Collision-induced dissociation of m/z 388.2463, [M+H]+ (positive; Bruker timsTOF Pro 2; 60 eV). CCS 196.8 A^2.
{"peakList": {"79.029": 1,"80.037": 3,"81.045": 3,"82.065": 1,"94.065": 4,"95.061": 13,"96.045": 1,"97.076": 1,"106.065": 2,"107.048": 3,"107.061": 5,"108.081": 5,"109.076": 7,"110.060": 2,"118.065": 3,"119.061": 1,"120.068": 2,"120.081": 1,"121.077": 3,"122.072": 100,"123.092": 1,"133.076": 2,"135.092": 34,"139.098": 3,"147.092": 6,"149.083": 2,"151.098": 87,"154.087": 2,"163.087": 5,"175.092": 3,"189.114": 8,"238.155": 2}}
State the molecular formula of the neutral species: C19H29N7O2. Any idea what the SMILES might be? COCCN1C(=O)CC(CNc2ccnc(N(C)C)n2)C1c1cnn(C)c1C.
